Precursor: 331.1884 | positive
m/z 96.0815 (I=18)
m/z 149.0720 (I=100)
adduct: [M+H]+
formula: C16H22N6O2
fragments: 149.0720 C8H9N2O+; 96.0815 C6H10N+
smiles: O=C(c1[nH]nc2c1CCCC2)N1CCCC(O)(Cn2ccnn2)C1
name: 1-(4,5,6,7-tetrahydro-2H-indazole-3-carbonyl)-3-[(1H-1,2,3-triazol-1-yl)methyl]piperidin-3-ol
instrument: Bruker timsTOF Pro 2
collision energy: 40 eV
ccs: 174.9
